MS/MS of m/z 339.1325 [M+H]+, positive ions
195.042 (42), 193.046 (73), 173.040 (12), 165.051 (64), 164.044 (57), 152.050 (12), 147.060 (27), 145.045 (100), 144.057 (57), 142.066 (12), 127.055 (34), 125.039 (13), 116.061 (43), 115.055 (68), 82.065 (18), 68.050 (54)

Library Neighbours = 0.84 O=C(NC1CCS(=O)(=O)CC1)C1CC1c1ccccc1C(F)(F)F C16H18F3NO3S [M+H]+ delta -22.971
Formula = C17H17F3N2O2
Smiles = C1(C(=O)NCc2c(C)noc2C)CC1c1ccccc1C(F)(F)F
Instrument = Bruker timsTOF Pro 2
Collision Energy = 60 eV
Ccs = 171.0
